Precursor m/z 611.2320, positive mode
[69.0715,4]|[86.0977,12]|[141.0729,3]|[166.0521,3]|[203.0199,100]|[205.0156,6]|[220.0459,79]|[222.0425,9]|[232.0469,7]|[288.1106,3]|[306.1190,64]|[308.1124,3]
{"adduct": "[2M+H]+", "formula": "C13H23NO3S2", "precursor_ion": "C26H47N2O6S4+", "smiles": "S(=O)(=O)(NC(CO)C(C)C)c1ccc(C(C)(C)C)s1", "name": "5-tert-butyl-N-[(2S)-1-hydroxy-3-methylbutan-2-yl]thiophene-2-sulfonamide", "instrument": "Bruker timsTOF Pro 2", "collision_energy": "40 eV", "ccs": "244.5"}
